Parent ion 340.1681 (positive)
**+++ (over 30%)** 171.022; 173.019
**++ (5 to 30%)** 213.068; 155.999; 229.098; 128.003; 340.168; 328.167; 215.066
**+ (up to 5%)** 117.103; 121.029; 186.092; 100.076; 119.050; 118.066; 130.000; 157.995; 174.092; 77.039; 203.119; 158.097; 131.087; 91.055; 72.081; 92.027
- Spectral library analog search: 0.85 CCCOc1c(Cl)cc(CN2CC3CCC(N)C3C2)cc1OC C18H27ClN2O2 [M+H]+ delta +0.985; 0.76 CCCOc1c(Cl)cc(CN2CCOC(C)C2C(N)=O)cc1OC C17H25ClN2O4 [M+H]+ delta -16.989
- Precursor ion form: [M+H]+
- Assigned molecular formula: C18H26ClNO3
- Fragment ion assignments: 213.068 C11H14ClO2+, 171.022 C8H8ClO2+, 155.999 C7H5ClO2+
- Functional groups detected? methoxy; tertiary amine; benzene ring; aryl chloride
- What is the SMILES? CCCOc1c(Cl)cc(CN2CC(C3CCOC3)C2)cc1OC
- Instrument: Bruker timsTOF Pro 2
- Energy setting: 20/40/60 eV combined
- Collision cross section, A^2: 188.2
